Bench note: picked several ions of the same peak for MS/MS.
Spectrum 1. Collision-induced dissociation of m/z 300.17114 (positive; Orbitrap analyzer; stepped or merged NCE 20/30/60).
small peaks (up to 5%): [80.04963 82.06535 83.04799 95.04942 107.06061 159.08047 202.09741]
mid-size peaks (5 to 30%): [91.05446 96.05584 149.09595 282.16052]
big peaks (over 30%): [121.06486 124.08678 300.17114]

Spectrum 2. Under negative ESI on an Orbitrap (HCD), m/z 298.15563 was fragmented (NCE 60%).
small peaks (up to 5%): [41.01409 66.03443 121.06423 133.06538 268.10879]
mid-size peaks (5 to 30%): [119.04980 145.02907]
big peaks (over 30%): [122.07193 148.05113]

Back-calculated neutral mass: 299.1639 from 300.17114 as [M+H]+, 299.1629 from 298.15563 as [M-H]-.
{"formula": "C17H21N3O2", "fragments": "from the [M-H]- precursor, 148.05113 C7H6N3O-; 133.06538 C9H9O-; 122.07193 C6H8N3-; 119.04980 C8H7O-; 66.03443 C4H4N-", "smiles": "C(=O)(Nc1cc(C2CC2)[nH]n1)C(C)Cc1ccc(OC)cc1"}
